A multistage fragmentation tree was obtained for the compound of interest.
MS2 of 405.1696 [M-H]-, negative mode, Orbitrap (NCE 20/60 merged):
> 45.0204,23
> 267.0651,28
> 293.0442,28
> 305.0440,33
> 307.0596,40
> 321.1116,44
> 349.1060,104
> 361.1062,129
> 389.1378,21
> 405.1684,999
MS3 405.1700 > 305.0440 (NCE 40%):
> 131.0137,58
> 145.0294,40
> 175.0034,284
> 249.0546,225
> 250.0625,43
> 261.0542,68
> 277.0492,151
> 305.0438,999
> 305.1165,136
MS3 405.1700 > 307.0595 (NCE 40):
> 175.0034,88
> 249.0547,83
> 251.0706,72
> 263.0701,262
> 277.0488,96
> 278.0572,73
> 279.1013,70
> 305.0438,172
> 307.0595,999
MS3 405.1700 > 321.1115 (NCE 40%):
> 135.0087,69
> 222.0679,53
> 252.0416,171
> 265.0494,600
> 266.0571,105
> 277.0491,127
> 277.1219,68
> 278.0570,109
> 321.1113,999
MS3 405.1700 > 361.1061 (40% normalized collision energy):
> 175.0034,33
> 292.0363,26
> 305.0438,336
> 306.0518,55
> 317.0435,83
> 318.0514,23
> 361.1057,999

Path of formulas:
C25H25O5- -(C5H8O)-> C20H17O4-
C25H25O5- -(C3H8)-> C22H17O5-
Identify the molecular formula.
C25H26O5
What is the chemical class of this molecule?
Isoflav-2-enes
Biosynthesis-based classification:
Shikimates and Phenylpropanoids > Isoflavonoids
What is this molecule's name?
isolupalbigenin
Structure, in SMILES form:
CC(C)=CCc1cc(-c2coc3c(CC=C(C)C)c(O)cc(O)c3c2=O)ccc1O
Typical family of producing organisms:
Fabaceae
